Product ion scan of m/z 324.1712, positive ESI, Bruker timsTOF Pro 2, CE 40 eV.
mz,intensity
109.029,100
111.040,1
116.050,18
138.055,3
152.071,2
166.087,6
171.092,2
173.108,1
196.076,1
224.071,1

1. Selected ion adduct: [M+H]+
2. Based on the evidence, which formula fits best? C19H21N3O2
3. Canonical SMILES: Cc1ccc(C(=O)N2CCCN(Cc3ccc(C#N)cc3)CC2)o1
